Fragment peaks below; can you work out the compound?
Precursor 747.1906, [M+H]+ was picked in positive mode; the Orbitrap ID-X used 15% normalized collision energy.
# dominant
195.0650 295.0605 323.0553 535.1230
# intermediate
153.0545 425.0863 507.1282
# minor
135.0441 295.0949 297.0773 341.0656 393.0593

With [M+H]+ as the ion type, we get M = 747.1906 - 1.0073 = 746.1833.
Tolerance 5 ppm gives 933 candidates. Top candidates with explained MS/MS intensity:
C39H35FO12S 0.0 ppm, 100%
C35H26N10O10 0.0 ppm, 100%
C41H32F2N4O4S2 0.0 ppm, 100%
C34H34Cl2F2N6O7 -0.1 ppm, 100%
C38H34O16 -1.8 ppm, 98%
Tie-break: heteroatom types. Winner C38H34O16 (-1.8 ppm, RDBE 22); runner-up C35H26N10O10 needs more element kinds.
Fragment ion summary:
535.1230 C28H23O11+, loss of C10H12O5
507.1282 C27H23O10+, loss of C11H12O6
425.0863 C22H17O9+, loss of C16H18O7
341.0656 C18H13O7+, loss of C20H22O9
323.0553 C18H11O6+, loss of C20H24O10
295.0605 C17H11O5+, loss of C21H24O11
195.0650 C10H11O4+, loss of C28H24O12
153.0545 C8H9O3+, loss of C30H26O13
135.0441 C8H7O2+, loss of C30H28O14
Proposed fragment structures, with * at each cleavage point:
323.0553 *C(=O)C=Cc1ccc(O)c2c1C(C(*)=O)C(c1ccc(O)c(O)c1)O2
Natural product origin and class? Shikimates and Phenylpropanoids / Lignans
Occurrence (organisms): Salvia przewalskii, Cynoglossum stylosum
The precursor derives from Dimethyl lithospermate B (C38H34O16), SMILES COC(=O)C(Cc1ccc(O)c(O)c1)OC(=O)C=Cc1ccc(O)c2c1C(C(=O)OC(Cc1ccc(O)c(O)c1)C(=O)OC)C(c1ccc(O)c(O)c1)O2.
